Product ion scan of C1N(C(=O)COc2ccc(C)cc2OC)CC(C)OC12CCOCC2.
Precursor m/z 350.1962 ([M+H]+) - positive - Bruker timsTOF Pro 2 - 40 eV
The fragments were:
TALL (> 30 %) at m/z 97.0653 [C6H9O+]; 136.0523 [C8H8O2+]; 138.0678 [C8H10O2+]; 151.0758 [C9H11O2+]; 156.1021 [C8H14NO2+].
MEDIUM (5–30 %) at m/z 84.0813 [C5H10N+]; 114.0914 [C6H12NO+]; 126.0918 [C7H12NO+].
CCS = 187.7
